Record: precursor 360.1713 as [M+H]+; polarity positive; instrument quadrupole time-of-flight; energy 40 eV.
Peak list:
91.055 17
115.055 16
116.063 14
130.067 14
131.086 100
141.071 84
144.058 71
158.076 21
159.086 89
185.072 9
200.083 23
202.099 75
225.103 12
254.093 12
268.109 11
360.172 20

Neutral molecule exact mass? 359.1634. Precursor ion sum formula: C22H22N3O2+. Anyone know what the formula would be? C22H21N3O2. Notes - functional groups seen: amide; benzene ring; pyrimidine. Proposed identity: rac-(1R,2R)-2-(3-methylphenyl)-N-{4-[(4-methylpyrimidin-2-yl)oxy]phenyl}cyclopropane-1-carboxamide. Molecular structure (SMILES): Cc1cccc(C2CC2C(=O)Nc2ccc(Oc3nccc(C)n3)cc2)c1.
